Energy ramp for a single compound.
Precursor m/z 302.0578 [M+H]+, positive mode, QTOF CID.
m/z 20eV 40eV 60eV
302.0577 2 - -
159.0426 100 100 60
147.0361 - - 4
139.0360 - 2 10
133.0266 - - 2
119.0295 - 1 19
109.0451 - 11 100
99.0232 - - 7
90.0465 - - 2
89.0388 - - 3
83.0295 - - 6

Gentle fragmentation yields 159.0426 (C8H6F3+) as the main ion, while stronger fragmentation makes 109.0451 (C7H6F+) the main ion.
FORMULA	C12H10F3N3OS
NAME	N-methyl-N-{[3-(trifluoromethyl)phenyl]methyl}-1,2,5-thiadiazole-3-carboxamide
SMILES	c1nsnc1C(=O)N(C)Cc1cccc(C(F)(F)F)c1
